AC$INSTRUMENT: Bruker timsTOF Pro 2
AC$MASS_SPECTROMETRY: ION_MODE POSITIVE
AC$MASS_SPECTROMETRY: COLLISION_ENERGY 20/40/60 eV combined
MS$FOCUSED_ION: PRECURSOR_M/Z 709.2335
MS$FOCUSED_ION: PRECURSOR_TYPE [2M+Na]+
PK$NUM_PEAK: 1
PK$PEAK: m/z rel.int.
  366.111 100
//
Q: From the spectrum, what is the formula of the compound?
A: C19H18FNO4
Q: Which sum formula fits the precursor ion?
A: C38H36F2N2NaO8+
Q: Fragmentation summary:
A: 366.111 C19H18FNNaO4+
